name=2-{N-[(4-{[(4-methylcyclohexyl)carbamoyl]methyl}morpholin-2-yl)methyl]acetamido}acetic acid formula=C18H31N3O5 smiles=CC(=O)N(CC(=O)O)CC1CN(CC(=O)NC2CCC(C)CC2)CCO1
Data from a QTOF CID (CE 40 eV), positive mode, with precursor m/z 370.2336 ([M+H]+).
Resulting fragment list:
abundant (above 30% of base peak) | 229.119 100.076 187.109 112.077
less abundant (5-30%) | 197.166 253.192 251.176 101.073 144.066 328.224 88.040 126.129 114.056
low abundance (below 5%) | 72.045 185.129 239.176
CCS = 194.8
